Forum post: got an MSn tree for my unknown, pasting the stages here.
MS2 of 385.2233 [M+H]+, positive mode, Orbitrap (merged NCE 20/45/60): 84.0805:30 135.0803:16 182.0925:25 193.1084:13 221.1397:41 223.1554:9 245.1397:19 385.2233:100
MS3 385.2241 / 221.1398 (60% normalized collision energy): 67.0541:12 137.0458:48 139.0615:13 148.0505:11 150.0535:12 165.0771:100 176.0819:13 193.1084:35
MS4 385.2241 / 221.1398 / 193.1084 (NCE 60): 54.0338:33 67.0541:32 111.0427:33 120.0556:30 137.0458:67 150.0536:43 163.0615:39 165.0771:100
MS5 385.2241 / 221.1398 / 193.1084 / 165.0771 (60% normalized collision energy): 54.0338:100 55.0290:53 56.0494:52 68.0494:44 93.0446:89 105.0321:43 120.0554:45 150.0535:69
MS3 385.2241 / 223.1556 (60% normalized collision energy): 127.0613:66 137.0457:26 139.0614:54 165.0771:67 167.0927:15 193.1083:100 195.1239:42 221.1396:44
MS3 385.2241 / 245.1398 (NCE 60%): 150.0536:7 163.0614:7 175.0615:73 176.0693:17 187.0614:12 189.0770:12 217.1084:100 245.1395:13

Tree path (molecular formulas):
C21H29N4O3+, minus C10H12O2 gives C11H17N4O+, minus C2H4 gives C9H13N4O+, minus C2H4 gives C7H9N4O+
C21H29N4O3+, minus C10H10O2 gives C11H19N4O+
C21H29N4O3+, minus C8H12O2 gives C13H17N4O+
What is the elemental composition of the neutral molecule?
C21H28N4O3
State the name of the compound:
N-[1-ETHYL-6-OXO-5-(PIPERIDIN-1-YL)-1,6-DIHYDROPYRIDAZIN-4-YL]-2-(4-ETHYLPHENOXY)ACETAMIDE
Putative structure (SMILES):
CCc1ccc(OCC(=O)Nc2cnn(CC)c(=O)c2N2CCCCC2)cc1
